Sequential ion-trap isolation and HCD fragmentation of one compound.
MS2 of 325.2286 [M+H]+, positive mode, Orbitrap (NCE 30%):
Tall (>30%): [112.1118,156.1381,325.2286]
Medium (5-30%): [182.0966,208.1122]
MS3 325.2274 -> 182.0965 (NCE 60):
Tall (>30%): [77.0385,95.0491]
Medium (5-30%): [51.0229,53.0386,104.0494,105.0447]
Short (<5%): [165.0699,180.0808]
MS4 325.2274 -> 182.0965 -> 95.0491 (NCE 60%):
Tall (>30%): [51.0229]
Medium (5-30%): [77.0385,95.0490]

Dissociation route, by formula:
C21H29N2O+ -(C8H17NO)-> C13H12N+
What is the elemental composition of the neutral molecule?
C21H28N2O
Annotated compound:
1-(1-azepanyl)-3-(diphenylamino)-2-propanol
Proposed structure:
N1(CC(O)CN(c2ccccc2)c2ccccc2)CCCCCC1
